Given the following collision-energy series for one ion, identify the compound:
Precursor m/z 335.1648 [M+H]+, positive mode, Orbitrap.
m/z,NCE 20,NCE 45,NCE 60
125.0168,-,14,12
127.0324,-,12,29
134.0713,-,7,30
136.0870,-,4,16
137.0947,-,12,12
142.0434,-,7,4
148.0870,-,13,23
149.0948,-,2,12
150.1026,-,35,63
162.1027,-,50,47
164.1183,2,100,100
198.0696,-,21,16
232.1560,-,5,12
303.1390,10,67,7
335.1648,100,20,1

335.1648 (C15H23N6OS+) rules the low-energy spectrum, and 164.1183 (C9H14N3+) rules the high-energy one.
Q: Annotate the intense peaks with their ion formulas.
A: 303.1390 C14H19N6S+; 198.0696 C8H12N3OS+; 164.1183 C9H14N3+; 162.1027 C9H12N3+; 150.1026 C8H12N3+; 149.0948 C8H11N3+; 148.0870 C8H10N3+; 137.0947 C7H11N3+
Q: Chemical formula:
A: C15H22N6OS
Q: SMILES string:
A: CCc1c(C)ncnc1N1CCN(c2nc(COC)ns2)CC1
